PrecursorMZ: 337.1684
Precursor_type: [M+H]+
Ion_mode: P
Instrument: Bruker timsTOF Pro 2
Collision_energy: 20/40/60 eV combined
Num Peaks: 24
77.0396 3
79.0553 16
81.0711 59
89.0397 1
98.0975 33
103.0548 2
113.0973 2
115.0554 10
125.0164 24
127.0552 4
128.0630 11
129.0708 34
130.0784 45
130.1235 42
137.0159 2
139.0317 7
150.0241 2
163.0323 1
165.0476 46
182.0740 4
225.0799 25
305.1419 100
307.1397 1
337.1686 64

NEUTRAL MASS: 336.1605
FRAGMENTS: 305.1419 C17H22ClN2O+; 225.0799 C11H14ClN2O+; 165.0476 C10H10Cl+; 130.1235 C7H16NO+; 130.0784 C10H10+; 129.0708 C10H9+; 98.0975 C6H12N+; 81.0711 C6H9+
FORMULA: C18H25ClN2O2
RDBE: 7
GROUPS: methoxy; urea; benzene ring; aryl chloride
SMILES: COC1CCC(NC(=O)NC2CC(c3ccc(Cl)cc3)C2)CC1
NAME: 1-(4-methoxycyclohexyl)-3-[(1r,3r)-3-(4-chlorophenyl)cyclobutyl]urea
